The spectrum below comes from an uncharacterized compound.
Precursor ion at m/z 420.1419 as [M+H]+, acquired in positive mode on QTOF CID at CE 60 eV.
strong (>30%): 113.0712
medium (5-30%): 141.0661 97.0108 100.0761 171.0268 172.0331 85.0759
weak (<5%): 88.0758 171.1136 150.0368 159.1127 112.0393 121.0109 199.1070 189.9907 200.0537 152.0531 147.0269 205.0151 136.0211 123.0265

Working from [M+H]+: M = 420.1419 - 1.0073 = 419.1346 Da.
173 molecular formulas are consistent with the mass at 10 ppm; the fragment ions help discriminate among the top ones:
C13H22F4N5O4P +0.2 ppm, 100%
C15H20F3N7O2S -1.2 ppm, 100%
C12H18F5N7O4 +1.4 ppm, 99%
C20H25N3O3S2 +2.1 ppm, 100%
Tie-break: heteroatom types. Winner C20H25N3O3S2 (+2.1 ppm, RDBE 10); runner-up C13H22F4N5O4P needs more element kinds.
Given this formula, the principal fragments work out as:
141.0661 C6H9N2O2+, loss of C14H17NOS2
113.0712 C5H9N2O+, loss of C15H17NO2S2
100.0761 C5H10NO+, loss of C15H16N2O2S2; methylene-morpholinium
97.0108 C5H5S+, loss of C15H21N3O3S
85.0759 C4H9N2+, loss of C16H17NO3S2
Portions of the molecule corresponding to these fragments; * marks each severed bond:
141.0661 *N(*)CC(=O)N1CCOCC1
Pretty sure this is CN(CC(=O)N1CCOCC1)C(=O)CN1CCc2sccc2C1c1cccs1 - formula checks out as C20H25N3O3S2.
